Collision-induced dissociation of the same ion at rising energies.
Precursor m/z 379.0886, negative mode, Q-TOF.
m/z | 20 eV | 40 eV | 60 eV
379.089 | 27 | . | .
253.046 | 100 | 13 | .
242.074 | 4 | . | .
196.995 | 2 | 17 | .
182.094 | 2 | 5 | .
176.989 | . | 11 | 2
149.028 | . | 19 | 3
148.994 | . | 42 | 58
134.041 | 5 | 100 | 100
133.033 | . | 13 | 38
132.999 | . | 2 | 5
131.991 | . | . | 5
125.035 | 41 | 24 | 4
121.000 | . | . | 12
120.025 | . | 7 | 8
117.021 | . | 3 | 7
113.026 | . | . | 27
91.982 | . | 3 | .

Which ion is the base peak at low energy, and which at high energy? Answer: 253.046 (C11H10FN2O2S-) and 134.041 (C8H5FN-), respectively.
Which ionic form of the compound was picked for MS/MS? [M-H]-. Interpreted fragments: 253.046 C11H10FN2O2S-; 149.028 C5H9O3S-; 134.041 C8H5FN-; 133.033 C5H9O2S-; 125.035 C5H5N2O2-. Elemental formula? C16H17FN4O4S. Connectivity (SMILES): O1C(C)CN(S(=O)(=O)Cc2ccc(F)cc2C#N)CC1c1nc(C)no1.
